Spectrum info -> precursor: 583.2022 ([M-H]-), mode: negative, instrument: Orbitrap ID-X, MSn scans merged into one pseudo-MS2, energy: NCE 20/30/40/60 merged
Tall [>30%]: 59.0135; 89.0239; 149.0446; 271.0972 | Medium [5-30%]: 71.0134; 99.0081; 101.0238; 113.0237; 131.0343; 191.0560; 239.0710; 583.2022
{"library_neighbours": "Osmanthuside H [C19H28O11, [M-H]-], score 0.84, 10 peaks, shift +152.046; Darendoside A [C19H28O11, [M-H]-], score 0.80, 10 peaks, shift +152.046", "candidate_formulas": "C27H36O14 (-1.8 ppm), C33H33N2O6P (+3.2 ppm), C19H36F4N6O6S2 (+3.6 ppm); 333 CHNOPSFCl formulas within 5 ppm", "formula": "C27H36O14", "diagnostic_ions": "113.0237 = hexuronic-acid or hexose ring fragment, 59.0135 = acetate or sugar cross-ring ion", "smiles": "COc1c2c(cc3oc(C)cc(=O)c13)OC(C(C)(C)OC1OC(COC3OCC(O)(CO)C3O)C(O)C(O)C1O)C2"}
